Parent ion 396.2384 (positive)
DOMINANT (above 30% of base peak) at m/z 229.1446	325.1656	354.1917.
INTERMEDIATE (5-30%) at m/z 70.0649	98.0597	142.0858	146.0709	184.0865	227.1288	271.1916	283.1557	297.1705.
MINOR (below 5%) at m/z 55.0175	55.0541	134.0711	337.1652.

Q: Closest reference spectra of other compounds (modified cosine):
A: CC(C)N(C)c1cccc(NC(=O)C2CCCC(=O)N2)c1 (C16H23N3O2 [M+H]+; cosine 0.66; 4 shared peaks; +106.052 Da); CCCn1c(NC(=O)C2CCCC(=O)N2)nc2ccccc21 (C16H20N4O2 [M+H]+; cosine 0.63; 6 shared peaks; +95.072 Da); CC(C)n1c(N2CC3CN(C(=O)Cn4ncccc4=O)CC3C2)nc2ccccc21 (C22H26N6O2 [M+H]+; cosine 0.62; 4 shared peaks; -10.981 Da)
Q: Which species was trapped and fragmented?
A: [M+H]+
Q: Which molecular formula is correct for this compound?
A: C22H29N5O2
Q: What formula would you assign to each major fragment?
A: 354.1917 C19H24N5O2+, 325.1656 C18H21N4O2+, 297.1705 C17H21N4O+, 229.1446 C13H17N4+, 227.1288 C13H15N4+
Q: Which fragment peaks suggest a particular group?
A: 70.0649 = pyrrolinium (proline/pyrrolidine immonium)
Q: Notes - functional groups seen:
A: amide, lactam, benzene ring, pyrrolidine, imidazole
Q: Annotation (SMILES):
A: CC(C)n1c(N2CC3CN(C(=O)C4CCC(=O)NC4)CC3C2)nc2ccccc21
Q: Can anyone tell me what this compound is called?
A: 5-{5-[1-(propan-2-yl)-1H-1,3-benzodiazol-2-yl]-octahydropyrrolo[3,4-c]pyrrole-2-carbonyl}piperidin-2-one
Q: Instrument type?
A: Orbitrap ID-X
Q: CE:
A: NCE 60
